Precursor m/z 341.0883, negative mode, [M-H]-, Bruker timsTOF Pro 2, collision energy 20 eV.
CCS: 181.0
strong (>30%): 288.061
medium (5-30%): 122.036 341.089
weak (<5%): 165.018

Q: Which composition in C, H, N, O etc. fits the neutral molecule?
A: C17H15FN4OS
Q: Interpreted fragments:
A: 288.061 C14H11FN3OS-, 165.018 C9H6FS-, 122.036 C5H4N3O-
Q: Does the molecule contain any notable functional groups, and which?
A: amide, nitrile, benzene ring, thiophene, pyrazole, aryl fluoride
Q: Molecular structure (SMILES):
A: Cc1cc(NC(=O)c2sc3ccc(F)cc3c2C)n(CCC#N)n1
Q: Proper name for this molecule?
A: N-[1-(2-cyanoethyl)-3-methyl-1H-pyrazol-5-yl]-5-fluoro-3-methyl-1-benzothiophene-2-carboxamide
